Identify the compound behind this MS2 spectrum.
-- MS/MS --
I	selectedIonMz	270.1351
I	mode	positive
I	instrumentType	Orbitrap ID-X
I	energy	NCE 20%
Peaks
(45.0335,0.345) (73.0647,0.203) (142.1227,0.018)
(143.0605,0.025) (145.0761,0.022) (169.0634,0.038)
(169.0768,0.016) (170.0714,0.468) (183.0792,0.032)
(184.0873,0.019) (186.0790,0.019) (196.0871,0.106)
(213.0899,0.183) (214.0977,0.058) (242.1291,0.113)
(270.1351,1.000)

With [M+H]+ as the ion type, we get M = 270.1351 - 1.0073 = 269.1278.
Tolerance 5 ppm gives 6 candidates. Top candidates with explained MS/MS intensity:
C6H17ClFN9 -0.5 ppm, 24%
C14H15N5O +0.6 ppm, 99%
C10H20FNO6 +1.3 ppm, 34%
C11H24FNOS2 -1.9 ppm, 34%
C11H16FN5O2 -3.6 ppm, 36%
Selected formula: C14H15N5O (error +0.6 ppm, RDBE 10).
Proposed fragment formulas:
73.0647 C4H9O+, loss of C10H7N5
45.0335 C2H5O+, loss of C12H11N5
Cleaved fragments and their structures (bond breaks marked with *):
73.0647 *CCOCC
Record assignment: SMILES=C(COCC)n1cc(-c2cnc3ccccc3n2)nn1; formula=C14H15N5O
